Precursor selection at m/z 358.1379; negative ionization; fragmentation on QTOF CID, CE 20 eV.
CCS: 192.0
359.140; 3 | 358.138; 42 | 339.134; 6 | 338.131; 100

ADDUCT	[M-H]-
CANDIDATE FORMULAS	C11H26N3O8P (-1.6 ppm), C19H19F2N3O2 (+1.8 ppm), C22H18FN3O (+5.0 ppm); 72 CHNOPSFCl formulas within 10 ppm
FORMULA	C19H19F2N3O2
RDBE	11
GROUPS	urea; benzene ring; pyridine; pyrrolidine; aryl fluoride
SMILES	O=C(Nc1ccnc(Oc2ccc(F)cc2F)c1)N1CCC2CCCC21
